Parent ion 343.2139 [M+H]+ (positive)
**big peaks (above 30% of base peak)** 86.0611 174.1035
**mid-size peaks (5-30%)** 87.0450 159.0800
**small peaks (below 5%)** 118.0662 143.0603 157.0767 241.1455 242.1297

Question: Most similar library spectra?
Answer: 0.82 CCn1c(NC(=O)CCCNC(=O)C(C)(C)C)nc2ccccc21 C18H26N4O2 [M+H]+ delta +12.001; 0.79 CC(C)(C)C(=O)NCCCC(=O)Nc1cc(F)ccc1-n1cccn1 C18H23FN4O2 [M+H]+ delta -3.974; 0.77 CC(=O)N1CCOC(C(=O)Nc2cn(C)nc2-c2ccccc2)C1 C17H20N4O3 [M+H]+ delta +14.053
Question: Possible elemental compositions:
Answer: C12H26N10S (+1.1 ppm), C19H26N4O2 (+3.1 ppm), C9H24F2N10O2 (+4.2 ppm), C11H31ClN8S (-4.3 ppm), C16H32F2O3S (+7.6 ppm); 32 CHNOPSFCl formulas within 10 ppm
Question: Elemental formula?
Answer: C19H26N4O2
Question: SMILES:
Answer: CN(C(=O)CCCNC(=O)C(C)(C)C)c1cc(-c2ccccc2)[nH]n1
Question: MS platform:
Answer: Bruker timsTOF Pro 2
Question: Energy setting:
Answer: 40 eV
Question: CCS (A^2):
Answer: 183.5
